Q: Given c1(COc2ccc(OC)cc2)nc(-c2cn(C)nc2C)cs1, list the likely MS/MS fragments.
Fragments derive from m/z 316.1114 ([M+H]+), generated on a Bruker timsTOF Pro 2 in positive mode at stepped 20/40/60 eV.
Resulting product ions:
{119.0612,9 | 121.0768,9 | 135.0145,5 | 137.0185,4 | 151.0333,7 | 152.0407,5 | 153.0487,3 | 160.0879,6 | 161.0176,5 "C8H5N2S+" | 164.0406,3 | 176.0414,7 "C9H8N2S+" | 178.0445,11 "C8H8N3S+" | 192.0601,18 "C9H10N3S+" | 193.0682,100 | 316.1122,25 "C16H18N3O2S+"}
